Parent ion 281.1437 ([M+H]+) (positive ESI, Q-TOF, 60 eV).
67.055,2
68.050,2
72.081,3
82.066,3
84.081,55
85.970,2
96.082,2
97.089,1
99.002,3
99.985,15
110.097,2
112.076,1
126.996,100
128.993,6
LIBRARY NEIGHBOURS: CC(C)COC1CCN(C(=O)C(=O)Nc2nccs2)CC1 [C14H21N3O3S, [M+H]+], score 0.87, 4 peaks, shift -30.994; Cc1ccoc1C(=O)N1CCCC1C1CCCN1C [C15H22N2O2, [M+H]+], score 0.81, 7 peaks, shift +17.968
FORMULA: C13H20N4OS
FRAGMENTS: 126.996 C4H3N2OS+; 84.081 C5H10N+; 72.081 C4H10N+
SMILES: O=C(Nc1nccs1)N1CCCC1CN1CCCC1
